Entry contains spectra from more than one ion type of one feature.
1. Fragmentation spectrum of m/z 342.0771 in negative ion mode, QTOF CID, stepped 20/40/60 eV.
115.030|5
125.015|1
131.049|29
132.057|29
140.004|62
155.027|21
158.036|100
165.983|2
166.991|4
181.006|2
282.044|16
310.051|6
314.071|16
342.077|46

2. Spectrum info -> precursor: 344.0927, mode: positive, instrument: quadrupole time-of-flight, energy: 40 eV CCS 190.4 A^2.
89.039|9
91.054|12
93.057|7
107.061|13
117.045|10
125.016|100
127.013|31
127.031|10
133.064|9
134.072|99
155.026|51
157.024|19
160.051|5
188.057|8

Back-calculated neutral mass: 343.0844 from 342.0771 as [M-H]-, 343.0854 from 344.0927 as [M+H]+.
{"formula": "C16H14ClN5O2", "fragments": "from the [M-H]- precursor, 310.051 C15H9ClN5O-, 166.991 C8H4ClO2-, 155.027 C8H8ClO-, 131.049 C9H7O-", "smiles": "COc1ccc(Cl)cc1CC(=O)Nc1cccc(-n2cnnn2)c1"}
